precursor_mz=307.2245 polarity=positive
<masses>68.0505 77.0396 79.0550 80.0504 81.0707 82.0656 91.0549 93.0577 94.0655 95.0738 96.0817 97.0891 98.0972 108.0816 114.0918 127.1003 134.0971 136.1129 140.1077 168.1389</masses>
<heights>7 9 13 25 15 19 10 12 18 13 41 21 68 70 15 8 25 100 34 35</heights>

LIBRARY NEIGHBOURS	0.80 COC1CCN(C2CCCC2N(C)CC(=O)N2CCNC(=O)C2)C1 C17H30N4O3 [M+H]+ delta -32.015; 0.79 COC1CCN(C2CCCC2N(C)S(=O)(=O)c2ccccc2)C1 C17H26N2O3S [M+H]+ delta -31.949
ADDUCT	[M+H]+
CANDIDATE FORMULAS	C15H26N6O (+1.4 ppm), C13H31N4O2P (-4.0 ppm), C14H31ClN4O (-4.6 ppm), C12H30N6OS (-9.7 ppm); 12 CHNOPSFCl formulas within 10 ppm
FORMULA	C15H26N6O
FRAGMENTS	136.1129 C9H14N+; 108.0816 C7H10N+; 98.0972 C6H12N+
RDBE	6
SMILES	COC1CCN(C2CCCC2NCc2nnnn2C2CC2)C1
INSTRUMENT	Bruker timsTOF Pro 2
COLLISION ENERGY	60 eV
CCS	171.2
